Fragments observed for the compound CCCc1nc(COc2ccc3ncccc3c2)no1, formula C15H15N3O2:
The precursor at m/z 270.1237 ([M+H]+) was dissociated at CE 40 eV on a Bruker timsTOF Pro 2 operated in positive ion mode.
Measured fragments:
- abundant, over 30%: 117.058 [C8H7N+]
- less abundant, 5 to 30%: 145.052 [C9H7NO+],146.060 [C9H8NO+]
- low abundance, up to 5%: 90.047,130.065 [C9H8N+],158.060 [C10H8NO+],185.071
Ion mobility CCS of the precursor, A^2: 167.9
